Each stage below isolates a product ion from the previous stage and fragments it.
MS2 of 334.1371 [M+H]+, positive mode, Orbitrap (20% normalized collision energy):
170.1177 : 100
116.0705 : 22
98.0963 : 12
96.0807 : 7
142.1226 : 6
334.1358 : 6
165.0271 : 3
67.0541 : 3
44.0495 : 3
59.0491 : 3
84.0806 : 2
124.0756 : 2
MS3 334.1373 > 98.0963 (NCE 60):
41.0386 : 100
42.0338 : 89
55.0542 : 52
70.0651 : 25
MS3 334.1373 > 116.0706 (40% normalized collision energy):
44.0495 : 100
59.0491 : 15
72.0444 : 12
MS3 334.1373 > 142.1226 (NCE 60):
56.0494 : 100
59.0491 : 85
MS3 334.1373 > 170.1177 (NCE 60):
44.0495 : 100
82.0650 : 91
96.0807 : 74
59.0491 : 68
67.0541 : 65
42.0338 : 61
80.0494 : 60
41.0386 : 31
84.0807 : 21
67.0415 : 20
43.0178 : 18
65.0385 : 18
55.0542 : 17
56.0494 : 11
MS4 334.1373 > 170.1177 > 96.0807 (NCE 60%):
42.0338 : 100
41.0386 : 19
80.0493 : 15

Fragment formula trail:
C14H19F3N3O3+ -(C8H7F3N2O3)-> C6H12N+
C14H19F3N3O3+ -(C9H9F3N2O)-> C5H10NO2+
C14H19F3N3O3+ -(C6H3F3N2O2)-> C8H16NO+
C14H19F3N3O3+ -(C5H3F3N2O)-> C9H16NO2+ -(C3H6O2)-> C6H10N+
Best-fit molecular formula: C14H18F3N3O3. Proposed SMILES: O=C(COCC)N1CCC(Oc2nccc(C(F)(F)F)n2)CC1.
